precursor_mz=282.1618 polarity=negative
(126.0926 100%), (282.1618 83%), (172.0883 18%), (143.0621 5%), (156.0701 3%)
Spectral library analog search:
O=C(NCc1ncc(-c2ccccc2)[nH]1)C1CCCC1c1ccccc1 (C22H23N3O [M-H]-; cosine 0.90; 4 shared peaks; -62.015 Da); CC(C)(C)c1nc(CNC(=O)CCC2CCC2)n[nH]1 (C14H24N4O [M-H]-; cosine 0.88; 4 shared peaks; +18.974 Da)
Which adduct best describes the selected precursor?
[M-H]-
Neutral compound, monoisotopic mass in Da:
283.1685
Which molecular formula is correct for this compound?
C17H21N3O
Loss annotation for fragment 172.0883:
C7H10O
What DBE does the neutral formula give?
9
Structure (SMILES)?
C(C(=O)NCc1ncc(-c2ccccc2)[nH]1)C1CCCC1
Which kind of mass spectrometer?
Bruker timsTOF Pro 2
Energy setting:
stepped 20/40/60 eV
CCS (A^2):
178.0
